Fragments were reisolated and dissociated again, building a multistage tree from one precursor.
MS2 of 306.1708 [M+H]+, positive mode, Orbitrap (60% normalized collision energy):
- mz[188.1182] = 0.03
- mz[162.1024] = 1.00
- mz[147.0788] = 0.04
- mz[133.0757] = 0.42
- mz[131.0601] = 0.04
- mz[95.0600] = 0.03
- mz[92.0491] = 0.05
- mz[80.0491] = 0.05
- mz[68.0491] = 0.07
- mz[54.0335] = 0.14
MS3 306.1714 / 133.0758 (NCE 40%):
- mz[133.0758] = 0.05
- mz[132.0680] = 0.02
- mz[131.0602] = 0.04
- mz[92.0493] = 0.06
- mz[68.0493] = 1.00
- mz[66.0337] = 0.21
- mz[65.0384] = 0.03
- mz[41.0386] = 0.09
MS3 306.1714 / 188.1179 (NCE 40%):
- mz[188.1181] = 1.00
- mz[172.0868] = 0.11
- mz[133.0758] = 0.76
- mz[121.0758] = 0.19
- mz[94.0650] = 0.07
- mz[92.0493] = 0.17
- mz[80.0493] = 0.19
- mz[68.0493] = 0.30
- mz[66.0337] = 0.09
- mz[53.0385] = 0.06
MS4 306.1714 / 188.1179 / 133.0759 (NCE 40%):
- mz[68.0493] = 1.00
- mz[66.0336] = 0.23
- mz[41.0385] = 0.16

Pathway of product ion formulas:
C18H20N5+, minus C10H11N3 gives C8H9N2+
C18H20N5+, minus C7H6N2 gives C11H14N3+, minus C3H5N gives C8H9N2+
From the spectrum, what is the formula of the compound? C18H19N5
Enter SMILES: Cc1cc(N2CC(n3cnc4ccccc43)C2)nc(C2CC2)n1
